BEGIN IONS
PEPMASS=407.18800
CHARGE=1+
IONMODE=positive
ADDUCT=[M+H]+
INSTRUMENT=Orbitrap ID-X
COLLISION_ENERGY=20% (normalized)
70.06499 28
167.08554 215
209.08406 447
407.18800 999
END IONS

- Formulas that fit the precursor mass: C25H27ClN2O (-1.2 ppm), C17H30F4O4S (+1.6 ppm), C17H33F3O3S2 (-3.9 ppm), C18H32ClN2O4P (+4.7 ppm), C23H26N4OS (-4.9 ppm); 67 CHNOPSFCl formulas within 5 ppm
- Predicted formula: C25H27ClN2O
- Identify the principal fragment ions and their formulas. 209.08406 C11H14ClN2+, 167.08554 C13H11+
- Likely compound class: Benzenoids > Benzene and substituted derivatives > Diphenylmethanes
- Detected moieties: alcohol; tertiary amine; aniline nitrogen; benzene ring; piperazine; aryl chloride
- Structure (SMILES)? OC(CN1CCN(c2cccc(Cl)c2)CC1)C(c1ccccc1)c1ccccc1
